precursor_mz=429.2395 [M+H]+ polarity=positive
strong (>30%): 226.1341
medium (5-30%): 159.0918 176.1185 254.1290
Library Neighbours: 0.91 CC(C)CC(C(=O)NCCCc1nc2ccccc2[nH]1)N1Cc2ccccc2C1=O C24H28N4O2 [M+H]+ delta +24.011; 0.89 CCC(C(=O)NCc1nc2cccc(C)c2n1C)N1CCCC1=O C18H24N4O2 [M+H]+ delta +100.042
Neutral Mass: 428.2325
Formula: C25H28N6O
Fragments: 254.1290 C15H16N3O+; 226.1341 C14H16N3+; 176.1185 C10H14N3+
Class: Organic acids and derivatives > Carboxylic acids and derivatives > Amino acids, peptides, and analogues
Smiles: Cc1cc(C)nc(NC(Cc2ccccc2)C(=O)NCCc2nc3ccccc3n2C)n1
Instrument: Orbitrap ID-X
Collision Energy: 30% (normalized)
